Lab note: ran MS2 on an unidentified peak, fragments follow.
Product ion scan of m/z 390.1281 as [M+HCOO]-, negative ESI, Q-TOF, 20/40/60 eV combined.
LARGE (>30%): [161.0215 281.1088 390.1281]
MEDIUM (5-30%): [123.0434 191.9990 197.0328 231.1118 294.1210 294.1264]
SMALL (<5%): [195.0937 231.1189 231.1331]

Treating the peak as [M+HCOO]- leaves a neutral of 390.1281 - 44.9982 = 345.1299 Da.
66 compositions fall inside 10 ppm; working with C15H18F3N3O3 (-0.4 ppm; RDBE 7).
MS2 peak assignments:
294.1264 C14H17FN3O3-, loss of C2H2F2O2
281.1088 C14H15F2N2O2-, loss of C2H4FNO3
231.1118 C11H14F3N2-, loss of C5H5NO5
197.0328 C9H4F3N2-, loss of C7H15NO5
161.0215 C7H4F3O-, loss of C9H15N3O4
These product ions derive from NC(=O)NCC1CCCCN1C(=O)c1ccc(OC(F)F)cc1F, molecular formula C15H18F3N3O3.
